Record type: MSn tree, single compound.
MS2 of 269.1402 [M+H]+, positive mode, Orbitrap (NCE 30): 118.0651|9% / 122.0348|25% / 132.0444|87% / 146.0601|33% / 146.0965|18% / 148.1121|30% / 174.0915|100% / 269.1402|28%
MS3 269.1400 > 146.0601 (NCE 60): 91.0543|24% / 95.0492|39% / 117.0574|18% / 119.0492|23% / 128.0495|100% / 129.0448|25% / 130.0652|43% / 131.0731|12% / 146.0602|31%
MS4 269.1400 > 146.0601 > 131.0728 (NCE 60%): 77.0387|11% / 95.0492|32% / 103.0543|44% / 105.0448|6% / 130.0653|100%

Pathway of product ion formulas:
C15H17N4O+ -(C6H9N3)-> C9H8NO+
Formula: C15H16N4O
Smiles: C1CCCc2ccccc2N1C(=O)Nc1cccnn1
